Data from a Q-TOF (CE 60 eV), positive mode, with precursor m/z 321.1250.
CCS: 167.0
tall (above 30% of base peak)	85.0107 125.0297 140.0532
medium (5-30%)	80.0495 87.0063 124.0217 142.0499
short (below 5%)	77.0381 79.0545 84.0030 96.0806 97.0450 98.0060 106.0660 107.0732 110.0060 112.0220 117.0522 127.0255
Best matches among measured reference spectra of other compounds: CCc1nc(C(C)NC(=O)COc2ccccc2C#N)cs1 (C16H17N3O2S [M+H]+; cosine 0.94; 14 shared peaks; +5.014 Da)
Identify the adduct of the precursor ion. [M+H]+
Candidate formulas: C14H19F3N2OS (+2.2 ppm), C15H20F3O2P (+7.6 ppm), C11H15F3N6O2 (-9.8 ppm); 58 CHNOPSFCl formulas within 10 ppm
Assigned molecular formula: C14H19F3N2OS
What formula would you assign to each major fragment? 140.0532 C7H10NS+, 125.0297 C6H7NS+, 124.0217 C6H6NS+, 112.0220 C5H6NS+, 97.0450 C6H6F+, 80.0495 C5H6N+
Candidate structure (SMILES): CCc1nc(C(C)NC(=O)C2(C(F)(F)F)CCCC2)cs1
